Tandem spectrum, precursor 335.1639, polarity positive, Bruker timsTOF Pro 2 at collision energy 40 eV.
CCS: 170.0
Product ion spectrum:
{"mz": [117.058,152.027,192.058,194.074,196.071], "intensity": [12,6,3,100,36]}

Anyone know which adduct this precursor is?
[M+H]+
Determine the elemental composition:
C17H23ClN4O
Resolved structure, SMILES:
c1(Cl)cccc(N2CCCC2)c1CN1CCN2C(=O)NCC2C1
